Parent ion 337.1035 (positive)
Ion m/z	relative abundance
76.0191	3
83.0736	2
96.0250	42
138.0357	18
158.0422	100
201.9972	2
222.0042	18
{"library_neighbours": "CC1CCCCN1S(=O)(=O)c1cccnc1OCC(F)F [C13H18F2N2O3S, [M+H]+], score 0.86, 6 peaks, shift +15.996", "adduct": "[M+H]+", "candidate_formulas": "C13H18F2N2O4S (+2.1 ppm), C9H23ClFN4O2PS (+3.1 ppm), C12H20N2O7S (-8.6 ppm); 93 CHNOPSFCl formulas within 10 ppm", "formula": "C13H18F2N2O4S", "fragments": "222.0042 C7H6F2NO3S+, 158.0422 C7H6F2NO+", "rdbe": "5", "smiles": "COC1CCCN(S(=O)(=O)c2cccnc2OCC(F)F)C1", "name": "2-(2,2-difluoroethoxy)-3-[(3-methoxypiperidin-1-yl)sulfonyl]pyridine", "instrument": "Bruker timsTOF Pro 2", "collision_energy": "40 eV", "ccs": "159.8"}
